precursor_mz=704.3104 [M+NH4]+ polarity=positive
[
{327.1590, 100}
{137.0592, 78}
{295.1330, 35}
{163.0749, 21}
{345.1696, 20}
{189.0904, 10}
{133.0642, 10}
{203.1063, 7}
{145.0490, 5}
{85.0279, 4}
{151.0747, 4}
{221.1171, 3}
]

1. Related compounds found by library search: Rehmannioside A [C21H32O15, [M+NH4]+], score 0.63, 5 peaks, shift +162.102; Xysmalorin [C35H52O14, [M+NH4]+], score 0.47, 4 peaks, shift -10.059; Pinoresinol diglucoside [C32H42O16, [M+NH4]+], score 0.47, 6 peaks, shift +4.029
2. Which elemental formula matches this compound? C32H46O16
3. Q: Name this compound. Secoisolariciresinol diglucoside
4. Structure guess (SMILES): c1c(CC(COC2OC(CO)C(O)C(O)C2O)C(COC2OC(CO)C(O)C(O)C2O)Cc2ccc(O)c(OC)c2)ccc(O)c1OC
5. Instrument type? Orbitrap ID-X
6. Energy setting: NCE 20%
